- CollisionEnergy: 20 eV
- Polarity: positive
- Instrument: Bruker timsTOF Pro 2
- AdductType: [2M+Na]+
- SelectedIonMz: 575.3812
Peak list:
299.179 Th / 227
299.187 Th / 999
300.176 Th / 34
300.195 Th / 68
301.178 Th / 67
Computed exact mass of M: 276.1950
Q: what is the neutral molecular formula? C15H24N4O
